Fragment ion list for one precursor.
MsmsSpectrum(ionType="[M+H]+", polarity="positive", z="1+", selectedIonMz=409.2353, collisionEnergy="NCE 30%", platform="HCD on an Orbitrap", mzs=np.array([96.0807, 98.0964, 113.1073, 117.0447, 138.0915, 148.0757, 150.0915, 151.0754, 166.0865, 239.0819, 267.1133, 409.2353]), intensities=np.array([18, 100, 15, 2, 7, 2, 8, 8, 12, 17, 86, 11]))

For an [M+H]+ ion, the uncharged species has mass 409.2353 - 1.0073 = 408.2280 Da.
39 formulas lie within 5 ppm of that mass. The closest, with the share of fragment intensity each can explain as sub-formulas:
C14H30ClFN10O +0.9 ppm, 95%
C13H30FN10O2P +1.3 ppm, 99%
C22H28N6O2 +1.6 ppm, 100%
Consensus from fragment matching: C22H28N6O2 (+1.6 ppm error, RDBE 12).
Fragment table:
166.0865 C9H12NO2+, loss of C13H17N5
150.0915 C9H12NO+, loss of C13H17N5O
113.1073 C6H13N2+, loss of C16H16N4O2
98.0964 C6H12N+, loss of C16H17N5O2
96.0807 C6H10N+, loss of C16H19N5O2
Annotated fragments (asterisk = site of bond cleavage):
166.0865 *NCc1ccc(O*)c(OCC)c1
150.0915 *NCc1ccc(*)c(OCC)c1
113.1073 *NCC1CCNCC1
98.0964 *CC1CCNCC1
The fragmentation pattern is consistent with C1CNCCC1CNCc1ccc(Oc2nnnn2-c2ccccc2)c(OCC)c1, formula C22H28N6O2.
